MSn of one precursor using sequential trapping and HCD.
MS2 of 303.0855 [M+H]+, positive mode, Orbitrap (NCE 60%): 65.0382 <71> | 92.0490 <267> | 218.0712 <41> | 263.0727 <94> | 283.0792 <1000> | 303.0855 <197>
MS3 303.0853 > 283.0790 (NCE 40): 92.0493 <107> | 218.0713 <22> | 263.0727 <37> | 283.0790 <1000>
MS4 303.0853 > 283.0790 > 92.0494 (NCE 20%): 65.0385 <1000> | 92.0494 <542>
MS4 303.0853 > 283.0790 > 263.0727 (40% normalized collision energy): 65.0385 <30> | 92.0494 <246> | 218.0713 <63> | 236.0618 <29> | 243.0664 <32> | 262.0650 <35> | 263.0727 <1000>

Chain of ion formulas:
C15H10F3N4+ -(FH)-> C15H9F2N4+ -(FH)-> C15H8FN4+
1. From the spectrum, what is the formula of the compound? C15H9F3N4
2. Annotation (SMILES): FC(F)(F)c1nc2ccc(-c3nc4ccccc4[nH]3)cc2[nH]1
